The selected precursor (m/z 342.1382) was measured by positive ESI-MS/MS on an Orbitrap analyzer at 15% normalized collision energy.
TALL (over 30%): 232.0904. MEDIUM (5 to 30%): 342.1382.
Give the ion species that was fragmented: [M+H]+. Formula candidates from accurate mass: C17H19N5OS (-0.3 ppm), C13H22ClF2N3O3 (-2.5 ppm), C12H19F4N5S (+3.5 ppm); 26 CHNOPSFCl formulas within 5 ppm. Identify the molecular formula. C17H19N5OS. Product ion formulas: 232.0904 C12H14N3S+. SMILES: Cc1ccc(OCC2CCN(c3ncnc4sccc34)CC2)nn1.
